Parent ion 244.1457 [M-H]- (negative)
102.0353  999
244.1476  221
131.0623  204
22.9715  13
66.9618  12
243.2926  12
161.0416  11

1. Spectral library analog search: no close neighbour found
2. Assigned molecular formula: C14H19N3O
3. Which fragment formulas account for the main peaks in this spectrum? 131.0623 C8H7N2-; 102.0353 C7H4N-
4. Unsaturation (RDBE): 7
5. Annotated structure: CCC(C)(C)NC(=O)CNc1ccc(C#N)cc1
6. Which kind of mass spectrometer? Bruker timsTOF Pro 2
7. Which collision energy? stepped 20/40/60 eV
8. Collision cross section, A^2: 168.9
